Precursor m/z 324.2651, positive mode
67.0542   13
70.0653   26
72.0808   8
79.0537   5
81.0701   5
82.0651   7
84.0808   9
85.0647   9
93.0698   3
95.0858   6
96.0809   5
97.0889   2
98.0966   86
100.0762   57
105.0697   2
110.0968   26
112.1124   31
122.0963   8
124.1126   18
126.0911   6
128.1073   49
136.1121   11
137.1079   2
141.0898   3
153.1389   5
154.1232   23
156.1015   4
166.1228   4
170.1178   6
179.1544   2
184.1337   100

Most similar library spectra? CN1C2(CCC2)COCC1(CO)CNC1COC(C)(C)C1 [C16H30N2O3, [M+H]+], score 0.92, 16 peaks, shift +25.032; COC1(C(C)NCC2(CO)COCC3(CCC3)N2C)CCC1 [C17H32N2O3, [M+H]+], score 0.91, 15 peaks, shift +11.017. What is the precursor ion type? [M+H]+. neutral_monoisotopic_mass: 323.2573. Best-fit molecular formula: C18H33N3O2. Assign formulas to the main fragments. 184.1337 C10H18NO2+; 128.1073 C7H14NO+; 112.1124 C7H14N+; 100.0762 C5H10NO+; 98.0966 C6H12N+. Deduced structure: CC1CC(NCC2(CO)COCC3(CCC3)N2C)CN1C1CC1. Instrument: Bruker timsTOF Pro 2. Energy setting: 40 eV. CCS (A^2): 177.2.
